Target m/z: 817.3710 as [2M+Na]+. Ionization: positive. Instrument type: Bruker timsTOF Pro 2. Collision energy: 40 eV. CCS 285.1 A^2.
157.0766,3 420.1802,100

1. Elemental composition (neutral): C24H23N5O
2. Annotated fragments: 420.1802 C24H23N5NaO+
3. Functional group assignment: amide, benzene ring, pyrazole
4. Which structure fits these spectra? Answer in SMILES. CN(Cc1cnn(-c2ccccc2)c1)C(=O)c1cc(C2CC2)nn1-c1ccccc1
